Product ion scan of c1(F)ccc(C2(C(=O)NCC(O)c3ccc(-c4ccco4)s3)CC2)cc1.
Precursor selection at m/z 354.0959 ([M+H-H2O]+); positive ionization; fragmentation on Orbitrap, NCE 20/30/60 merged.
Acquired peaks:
strong (>30%): 135.060 [C9H8F+]
medium (5-30%): 115.054 [C9H7+] 133.045 [C9H6F+] 163.055 [C10H8FO+] 354.096 [C20H17FNO2S+]
weak (<5%): 109.045 [C7H6F+]
